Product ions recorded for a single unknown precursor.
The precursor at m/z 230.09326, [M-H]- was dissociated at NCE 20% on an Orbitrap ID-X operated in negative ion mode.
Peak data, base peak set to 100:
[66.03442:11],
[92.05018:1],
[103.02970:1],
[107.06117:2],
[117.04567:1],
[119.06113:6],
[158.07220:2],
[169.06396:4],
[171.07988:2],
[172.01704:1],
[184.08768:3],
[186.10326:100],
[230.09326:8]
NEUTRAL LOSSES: CO2 (carbon dioxide) to 186.10326, CH2O2 (formic acid (or H2O + CO)) to 184.08768
FORMULA: C12H13N3O2
SMILES: Cc1cnc2c(c1)c(C1CC1)nn2CC(=O)O
